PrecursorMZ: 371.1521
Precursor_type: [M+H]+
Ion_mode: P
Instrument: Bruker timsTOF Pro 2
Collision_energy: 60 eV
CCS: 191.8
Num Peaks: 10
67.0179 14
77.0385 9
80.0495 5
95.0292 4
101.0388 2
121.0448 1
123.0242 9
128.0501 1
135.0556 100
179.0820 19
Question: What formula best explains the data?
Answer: C19H19FN4O3
Question: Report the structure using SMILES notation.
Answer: CC1Cc2c(C(=O)NCc3cc(-c4ccccc4F)on3)n[nH]c2C(C)O1
